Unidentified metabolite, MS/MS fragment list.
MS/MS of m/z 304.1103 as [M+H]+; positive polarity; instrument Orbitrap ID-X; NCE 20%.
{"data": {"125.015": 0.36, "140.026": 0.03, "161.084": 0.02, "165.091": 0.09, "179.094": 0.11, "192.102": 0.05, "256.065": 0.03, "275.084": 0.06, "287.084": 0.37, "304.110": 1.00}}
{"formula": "C17H18ClNO2", "smiles": "COc1cc2c(cc1OC)C(c1ccc(Cl)cc1)NCC2", "name": "1-(4-chlorophenyl)-6,7-dimethoxy-1,2,3,4-tetrahydroisoquinoline"}
